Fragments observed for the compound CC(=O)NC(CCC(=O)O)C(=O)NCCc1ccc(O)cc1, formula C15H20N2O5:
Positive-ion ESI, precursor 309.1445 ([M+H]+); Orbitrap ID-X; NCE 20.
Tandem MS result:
- dominant, over 30%: 204.1022 [C12H14NO2+],138.0915 [C8H12NO+],121.0649 [C8H9O+],130.0500 [C5H8NO3+],249.1236 [C13H17N2O3+],221.1288 [C12H17N2O2+]
- intermediate, 5 to 30%: 263.1391 [C14H19N2O3+],267.1341 [C13H19N2O4+],172.0607 [C7H10NO4+],309.1449 [C15H21N2O5+],291.1344 [C15H19N2O4+],250.1076 [C13H16NO4+],203.1181 [C12H15N2O+]
- minor, up to 5%: 126.0550 [C6H8NO2+]
